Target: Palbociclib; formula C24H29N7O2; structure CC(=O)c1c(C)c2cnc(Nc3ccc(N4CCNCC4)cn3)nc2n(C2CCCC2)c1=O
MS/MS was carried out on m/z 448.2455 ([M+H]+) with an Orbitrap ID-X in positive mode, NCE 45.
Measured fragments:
380.183: 1.000 = C19H22N7O2+, 298.129: 0.098, 83.060: 0.095 = C4H7N2+, 162.102: 0.082 = C9H12N3+, 337.140: 0.080 = C17H17N6O2+, 362.171: 0.072 = C19H20N7O+, 323.125: 0.046 = C16H15N6O2+, 325.140: 0.044, 319.130: 0.041 = C17H15N6O+, 309.109: 0.032 = C15H13N6O2+, 280.119: 0.027 = C15H14N5O+, 219.087: 0.023 = C10H11N4O2+, 335.124: 0.021 = C17H15N6O2+
